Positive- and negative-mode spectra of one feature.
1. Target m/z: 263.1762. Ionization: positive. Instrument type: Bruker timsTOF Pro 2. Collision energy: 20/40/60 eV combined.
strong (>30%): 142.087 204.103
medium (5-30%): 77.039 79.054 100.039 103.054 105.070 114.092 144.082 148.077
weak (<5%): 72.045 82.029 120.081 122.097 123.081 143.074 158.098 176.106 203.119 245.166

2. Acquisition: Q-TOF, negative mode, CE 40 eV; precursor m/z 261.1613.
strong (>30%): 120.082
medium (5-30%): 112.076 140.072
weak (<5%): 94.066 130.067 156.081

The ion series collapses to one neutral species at 262.1689 from 263.1762 as [M+H]+, 262.1686 from 261.1613 as [M-H]-.
1. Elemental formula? C15H22N2O2
2. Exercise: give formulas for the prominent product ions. from the [M-H]- precursor, 140.072 C7H10NO2-; 120.082 C8H10N-; 112.076 C6H10NO-
3. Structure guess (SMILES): CCCNC(=O)CCC(=O)Nc1c(C)cccc1C
